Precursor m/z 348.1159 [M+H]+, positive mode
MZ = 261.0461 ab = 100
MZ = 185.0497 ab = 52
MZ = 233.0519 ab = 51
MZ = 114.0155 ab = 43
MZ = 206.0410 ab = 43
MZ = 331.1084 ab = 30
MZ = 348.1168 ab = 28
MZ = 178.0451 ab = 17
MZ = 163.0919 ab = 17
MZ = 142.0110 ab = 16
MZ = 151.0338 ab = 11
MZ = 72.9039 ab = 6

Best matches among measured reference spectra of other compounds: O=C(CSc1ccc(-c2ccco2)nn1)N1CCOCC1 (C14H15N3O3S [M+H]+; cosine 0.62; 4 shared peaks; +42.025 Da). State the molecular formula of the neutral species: C17H15F2N3O3. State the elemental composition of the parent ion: C17H16F2N3O3+. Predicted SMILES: O=C(Nc1cccc(C(=O)N2CCOCC2)c1)c1ncc(F)cc1F. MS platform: Bruker timsTOF Pro 2. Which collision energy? 20/40/60 eV combined. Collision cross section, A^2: 195.1.
